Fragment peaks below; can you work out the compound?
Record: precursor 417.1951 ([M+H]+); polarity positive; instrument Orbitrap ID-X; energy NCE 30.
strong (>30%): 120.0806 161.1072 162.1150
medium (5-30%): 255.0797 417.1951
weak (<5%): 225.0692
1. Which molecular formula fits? C21H28N4O3S
2. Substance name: 2-(2-METHYLPROPYL)-7-[(4-PHENYLPIPERAZIN-1-YL)SULFONYL]-1H,2H,3H,4H-PYRROLO[1,2-A]PYRAZIN-1-ONE
3. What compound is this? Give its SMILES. CC(C)CN1CCn2cc(S(=O)(=O)N3CCN(c4ccccc4)CC3)cc2C1=O
